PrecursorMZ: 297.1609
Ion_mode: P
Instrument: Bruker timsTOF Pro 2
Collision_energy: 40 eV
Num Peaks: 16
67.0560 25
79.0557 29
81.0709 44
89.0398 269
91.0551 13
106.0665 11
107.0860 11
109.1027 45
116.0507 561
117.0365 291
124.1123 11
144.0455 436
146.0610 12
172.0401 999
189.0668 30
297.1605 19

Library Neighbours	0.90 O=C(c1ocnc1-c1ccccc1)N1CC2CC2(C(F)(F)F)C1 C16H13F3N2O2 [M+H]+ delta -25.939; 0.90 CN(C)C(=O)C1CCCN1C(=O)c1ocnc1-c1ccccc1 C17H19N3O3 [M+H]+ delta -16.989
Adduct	[M+H]+
Formula	C18H20N2O2
Fragments	172.0401 C10H6NO2+; 144.0455 C9H6NO+; 116.0507 C8H6N+; 109.1027 C8H13+; 81.0709 C6H9+
Rdbe	10
Smiles	C12(CCCN(C(=O)c3ocnc3-c3ccccc3)C1)CCC2
Name	6-(4-phenyl-1,3-oxazole-5-carbonyl)-6-azaspiro[3.5]nonane
